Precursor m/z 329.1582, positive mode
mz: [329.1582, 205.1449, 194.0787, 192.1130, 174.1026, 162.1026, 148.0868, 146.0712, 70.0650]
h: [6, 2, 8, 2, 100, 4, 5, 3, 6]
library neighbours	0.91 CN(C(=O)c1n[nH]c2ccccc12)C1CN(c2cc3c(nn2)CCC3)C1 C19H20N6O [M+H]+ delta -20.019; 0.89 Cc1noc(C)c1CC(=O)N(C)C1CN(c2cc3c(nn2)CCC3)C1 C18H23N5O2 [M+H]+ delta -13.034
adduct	[M+H]+
formula	C15H19F3N4O
fragments	194.0787 C8H11F3NO+; 174.1026 C10H12N3+; 162.1026 C9H12N3+; 148.0868 C8H10N3+; 70.0650 C4H8N+
smiles	CN(C(=O)CCC(F)(F)F)C1CN(c2cc3c(nn2)CCC3)C1
instrument	Orbitrap ID-X
collision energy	NCE 45%
